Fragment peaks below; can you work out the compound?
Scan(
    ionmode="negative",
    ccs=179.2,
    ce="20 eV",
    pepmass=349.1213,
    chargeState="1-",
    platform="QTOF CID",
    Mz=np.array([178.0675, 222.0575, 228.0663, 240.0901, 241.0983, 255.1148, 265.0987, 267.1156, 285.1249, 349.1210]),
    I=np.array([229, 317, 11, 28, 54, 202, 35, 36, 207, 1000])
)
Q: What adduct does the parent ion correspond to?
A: [M-H]-
Q: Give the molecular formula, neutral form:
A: C17H19FN2O5
Q: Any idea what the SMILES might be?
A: O=C(O)CC1CN(C(=O)c2cc(N3CCCC3=O)ccc2F)CCO1
